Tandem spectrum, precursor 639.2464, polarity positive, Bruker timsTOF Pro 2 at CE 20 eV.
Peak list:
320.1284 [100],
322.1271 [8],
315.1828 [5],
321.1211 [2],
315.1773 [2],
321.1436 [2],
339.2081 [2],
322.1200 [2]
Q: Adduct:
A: [2M+H]+
Q: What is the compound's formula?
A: C15H18ClN5O
